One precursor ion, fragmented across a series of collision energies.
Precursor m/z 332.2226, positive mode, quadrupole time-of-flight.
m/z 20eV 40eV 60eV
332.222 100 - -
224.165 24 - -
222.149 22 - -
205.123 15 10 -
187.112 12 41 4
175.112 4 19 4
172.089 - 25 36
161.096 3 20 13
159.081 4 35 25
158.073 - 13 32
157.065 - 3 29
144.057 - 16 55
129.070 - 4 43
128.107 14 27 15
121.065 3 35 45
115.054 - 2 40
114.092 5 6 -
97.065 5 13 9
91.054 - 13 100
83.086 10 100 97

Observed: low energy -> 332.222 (C20H30NO3+) base peak; high energy -> 91.054 (C7H7+) base peak.
How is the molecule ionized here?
[M+H]+
Chemical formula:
C20H29NO3
Output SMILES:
COc1ccccc1C1(CNC(=O)C2CCCCC2)CCOCC1
